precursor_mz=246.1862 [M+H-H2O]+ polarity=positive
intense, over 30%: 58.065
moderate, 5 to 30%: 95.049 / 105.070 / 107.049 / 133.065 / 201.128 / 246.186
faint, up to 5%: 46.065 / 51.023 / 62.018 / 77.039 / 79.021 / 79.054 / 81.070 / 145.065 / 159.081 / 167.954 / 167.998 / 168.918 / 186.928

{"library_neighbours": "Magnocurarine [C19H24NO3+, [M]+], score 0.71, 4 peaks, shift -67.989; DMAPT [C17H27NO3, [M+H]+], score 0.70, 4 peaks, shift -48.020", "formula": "C16H25NO2", "precursor_ion": "C16H24NO+", "groups": "phenol; alcohol; tertiary amine; benzene ring", "smiles": "CN(C)CC(c1ccc(O)cc1)C1(O)CCCCC1", "name": "Desvenlafaxine", "instrument": "Orbitrap ID-X, MSn scans merged into one pseudo-MS2", "collision_energy": "NCE 20/30/40/60 merged"}
